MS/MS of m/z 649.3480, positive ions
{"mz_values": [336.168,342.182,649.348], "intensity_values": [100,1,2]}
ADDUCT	[2M+Na]+
NEUTRAL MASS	313.1790
FORMULA	C18H23N3O2
RDBE	9
INSTRUMENT	Bruker timsTOF Pro 2
COLLISION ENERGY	stepped 20/40/60 eV
CCS	261.7
